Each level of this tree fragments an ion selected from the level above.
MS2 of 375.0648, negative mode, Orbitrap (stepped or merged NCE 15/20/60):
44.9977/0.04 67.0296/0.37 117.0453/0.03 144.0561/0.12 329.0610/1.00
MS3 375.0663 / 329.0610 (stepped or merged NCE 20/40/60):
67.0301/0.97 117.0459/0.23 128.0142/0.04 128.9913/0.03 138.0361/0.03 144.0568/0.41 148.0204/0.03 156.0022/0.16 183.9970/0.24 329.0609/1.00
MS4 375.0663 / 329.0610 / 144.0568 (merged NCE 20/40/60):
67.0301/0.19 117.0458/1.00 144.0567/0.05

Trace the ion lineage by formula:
C17H13ClFN4O3-, minus CH2O2 gives C16H11ClFN4O-, minus C8H5ClFNO gives C8H6N3-
1. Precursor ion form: [M+HCOO]-
2. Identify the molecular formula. C16H12ClFN4O
3. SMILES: n1cccn1-c1ccc(C(=O)NCc2ccc(F)c(Cl)c2)cn1
